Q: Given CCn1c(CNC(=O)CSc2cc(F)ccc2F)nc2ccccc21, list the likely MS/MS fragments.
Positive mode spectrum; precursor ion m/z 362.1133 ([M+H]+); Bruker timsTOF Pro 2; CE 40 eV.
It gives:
m=118.065 i=5
m=119.063 i=2
m=131.061 i=5 = C8H7N2+
m=132.068 i=3 = C8H8N2+
m=147.092 i=3
m=159.008 i=3 = C7H5F2S+
m=159.092 i=100
m=174.103 i=11
m=176.119 i=3 = C10H14N3+
m=186.080 i=7 = C11H10N2O+
